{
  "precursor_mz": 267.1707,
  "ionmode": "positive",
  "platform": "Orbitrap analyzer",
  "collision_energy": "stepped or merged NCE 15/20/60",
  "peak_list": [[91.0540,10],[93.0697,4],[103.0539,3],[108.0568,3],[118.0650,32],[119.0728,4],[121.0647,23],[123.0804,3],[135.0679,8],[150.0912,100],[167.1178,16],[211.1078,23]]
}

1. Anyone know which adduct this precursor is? [M+H]+
2. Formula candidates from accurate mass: C7H22N8OS (-1.1 ppm), C14H22N2O3 (+1.4 ppm), C11H23FN2O4 (-2.9 ppm); 6 CHNOPSFCl formulas within 5 ppm
3. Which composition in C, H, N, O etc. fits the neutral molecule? C14H22N2O3
4. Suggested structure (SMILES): COc1ccccc1C(CN)NC(=O)OC(C)(C)C
5. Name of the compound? tert-Butyl (R)-(2-amino-1-(2-methoxyphenyl)ethyl)carbamate
